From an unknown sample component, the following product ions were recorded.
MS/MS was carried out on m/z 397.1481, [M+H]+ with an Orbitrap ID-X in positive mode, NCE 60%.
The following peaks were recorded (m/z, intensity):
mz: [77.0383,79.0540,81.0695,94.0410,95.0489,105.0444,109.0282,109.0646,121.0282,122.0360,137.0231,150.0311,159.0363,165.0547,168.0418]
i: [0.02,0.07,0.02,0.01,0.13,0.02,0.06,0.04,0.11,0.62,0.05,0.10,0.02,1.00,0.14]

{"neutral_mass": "396.1409", "precursor_ion": "C18H20F3N4O3+", "formula": "C18H19F3N4O3", "groups": "amide; methoxy; aniline nitrogen; benzene ring; piperazine; trifluoromethyl", "smiles": "COc1cccc(C(=O)N2CCN(c3ccc(C(F)(F)F)nn3)CC2)c1OC"}
